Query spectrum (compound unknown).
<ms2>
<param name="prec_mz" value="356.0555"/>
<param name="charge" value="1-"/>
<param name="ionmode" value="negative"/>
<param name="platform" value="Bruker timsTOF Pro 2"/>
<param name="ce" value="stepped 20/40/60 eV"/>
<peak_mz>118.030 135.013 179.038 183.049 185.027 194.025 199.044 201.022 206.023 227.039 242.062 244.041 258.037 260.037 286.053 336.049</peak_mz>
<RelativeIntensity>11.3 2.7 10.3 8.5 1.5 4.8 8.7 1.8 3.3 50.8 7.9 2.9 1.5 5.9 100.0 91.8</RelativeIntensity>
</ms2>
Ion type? [M-H]-. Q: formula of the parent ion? C16H10F4NO4-. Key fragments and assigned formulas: 336.049 C16H9F3NO4-; 286.053 C15H9FNO4-; 242.062 C14H9FNO2-; 227.039 C13H6FNO2-; 118.030 C7H4NO-. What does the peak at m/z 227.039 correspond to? C13H6FNO2-. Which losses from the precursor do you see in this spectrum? FH (hydrogen fluoride) to 336.049. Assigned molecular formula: C16H11F4NO4. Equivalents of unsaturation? 10. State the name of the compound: methyl 5-[2-(difluoromethoxy)benzamido]-2,4-difluorobenzoate. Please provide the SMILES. c1(NC(=O)c2ccccc2OC(F)F)cc(C(=O)OC)c(F)cc1F.
